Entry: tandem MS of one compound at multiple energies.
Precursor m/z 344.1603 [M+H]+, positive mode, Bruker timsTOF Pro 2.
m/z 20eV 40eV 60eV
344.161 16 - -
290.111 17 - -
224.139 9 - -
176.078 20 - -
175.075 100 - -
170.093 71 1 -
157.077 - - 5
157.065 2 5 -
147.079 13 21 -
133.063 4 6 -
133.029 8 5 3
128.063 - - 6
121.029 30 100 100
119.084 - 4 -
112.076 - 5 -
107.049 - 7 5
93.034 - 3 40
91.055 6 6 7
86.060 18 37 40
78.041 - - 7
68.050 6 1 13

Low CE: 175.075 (C11H11O2+) most intense. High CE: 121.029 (C7H5O2+) most intense.
Question: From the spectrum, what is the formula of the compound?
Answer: C18H21N3O4
Question: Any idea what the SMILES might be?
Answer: Cc1noc(C2CC(O)CN2C(=O)c2ccccc2OC2CCC2)n1
